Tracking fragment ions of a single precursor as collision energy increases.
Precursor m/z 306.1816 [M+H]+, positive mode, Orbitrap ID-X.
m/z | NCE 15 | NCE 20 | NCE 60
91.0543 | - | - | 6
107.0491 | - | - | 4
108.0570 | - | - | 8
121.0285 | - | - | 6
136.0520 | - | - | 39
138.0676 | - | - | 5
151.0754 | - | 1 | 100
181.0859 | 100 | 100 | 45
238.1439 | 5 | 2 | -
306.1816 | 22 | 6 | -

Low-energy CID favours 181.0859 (C10H13O3+), whereas high-energy CID favours 151.0754 (C9H11O2+).
Major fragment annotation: 181.0859 C10H13O3+, 151.0754 C9H11O2+, 136.0520 C8H8O2+. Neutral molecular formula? C16H23N3O3. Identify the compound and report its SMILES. COc1cc(OC)c(OC)cc1CNCCCn1ccnc1. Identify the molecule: 3-(1H-imidazol-1-yl)-N-(2,4,5-trimethoxybenzyl)-1-propanamine.
